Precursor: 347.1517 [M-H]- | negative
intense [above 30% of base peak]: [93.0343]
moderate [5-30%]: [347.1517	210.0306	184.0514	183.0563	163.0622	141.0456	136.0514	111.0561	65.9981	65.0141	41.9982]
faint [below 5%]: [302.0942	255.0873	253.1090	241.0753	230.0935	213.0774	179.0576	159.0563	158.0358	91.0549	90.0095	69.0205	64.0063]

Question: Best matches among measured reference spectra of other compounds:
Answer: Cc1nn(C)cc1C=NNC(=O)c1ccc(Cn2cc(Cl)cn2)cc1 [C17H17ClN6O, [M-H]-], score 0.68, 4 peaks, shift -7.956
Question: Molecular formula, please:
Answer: C20H20N4O2
Question: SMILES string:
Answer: Cc1ccc(C(=O)Nc2c(C(=O)N(C)C)cnn2-c2ccccc2)cc1
Question: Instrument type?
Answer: Orbitrap ID-X
Question: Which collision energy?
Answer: 60% (normalized)
